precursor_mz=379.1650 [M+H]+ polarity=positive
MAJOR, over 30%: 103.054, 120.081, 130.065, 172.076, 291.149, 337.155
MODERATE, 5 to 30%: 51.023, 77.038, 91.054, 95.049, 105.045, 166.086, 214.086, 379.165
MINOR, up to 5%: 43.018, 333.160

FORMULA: C22H22N2O4
FRAGMENTS: 172.076 C11H10NO+, 130.065 C9H8N+, 120.081 C8H10N+
DIAGNOSTIC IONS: 130.065 = indolylmethyl (quinolinium), 120.081 = phenylalanine immonium, 91.054 = benzyl/tropylium, 77.038 = phenyl
SMILES: CC(=O)c1cn(CCC(=O)NC(Cc2ccccc2)C(=O)O)c2ccccc12
NAME: EiM08-13451
INSTRUMENT: Orbitrap ID-X, MSn scans merged into one pseudo-MS2
COLLISION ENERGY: merged NCE 20/30/40/60
